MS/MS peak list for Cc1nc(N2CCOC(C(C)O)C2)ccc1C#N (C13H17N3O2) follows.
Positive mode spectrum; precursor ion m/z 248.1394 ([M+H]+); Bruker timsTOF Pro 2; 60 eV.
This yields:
Large (>30%): m/z 90.035; 117.045
Medium (5-30%): m/z 63.024; 116.050; 119.060; 131.061; 132.068; 133.077; 134.073; 142.053; 146.072; 157.064; 158.072; 160.087; 170.072; 172.087
Small (<5%): m/z 77.040; 105.045; 143.061; 156.057
Collision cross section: 156.5
